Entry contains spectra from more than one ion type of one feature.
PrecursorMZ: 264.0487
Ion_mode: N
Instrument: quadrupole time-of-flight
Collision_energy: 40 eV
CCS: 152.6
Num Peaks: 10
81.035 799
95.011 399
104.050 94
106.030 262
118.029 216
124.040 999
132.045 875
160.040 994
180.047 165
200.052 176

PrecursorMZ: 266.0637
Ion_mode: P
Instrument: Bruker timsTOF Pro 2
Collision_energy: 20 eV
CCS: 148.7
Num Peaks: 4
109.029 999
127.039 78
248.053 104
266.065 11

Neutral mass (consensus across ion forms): 265.0560 from 264.0487 as [M-H]-, 265.0564 from 266.0637 as [M+H]+
Formula:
C10H10F3NO4
Major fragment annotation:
from the [M+H]+ precursor, 248.053 C10H9F3NO3+, 109.029 C6H5O2+
Inferred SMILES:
Cc1ccoc1C(=O)NC(CC(=O)O)C(F)(F)F
